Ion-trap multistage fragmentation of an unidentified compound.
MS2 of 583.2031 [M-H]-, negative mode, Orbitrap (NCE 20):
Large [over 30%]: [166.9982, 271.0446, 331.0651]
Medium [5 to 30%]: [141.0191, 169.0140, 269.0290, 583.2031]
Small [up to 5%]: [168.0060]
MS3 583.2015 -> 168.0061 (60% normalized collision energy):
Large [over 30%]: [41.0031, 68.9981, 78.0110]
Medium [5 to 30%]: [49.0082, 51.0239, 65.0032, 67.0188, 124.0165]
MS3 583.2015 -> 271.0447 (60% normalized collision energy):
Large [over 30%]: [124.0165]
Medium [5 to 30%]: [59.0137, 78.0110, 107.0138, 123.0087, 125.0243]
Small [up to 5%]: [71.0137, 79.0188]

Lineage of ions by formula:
C27H35O14- -(C20H31O9)-> C7H4O5-
C27H35O14- -(C16H24O6)-> C11H11O8-
Assigned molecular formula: C27H36O14
Translate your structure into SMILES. CC(C)(O)C=C1C(=O)C(C)(C)C(=O)C(C)(C)C1(O)OC1OC(COC(=O)c2cc(O)c(O)c(O)c2)C(O)C(O)C1O
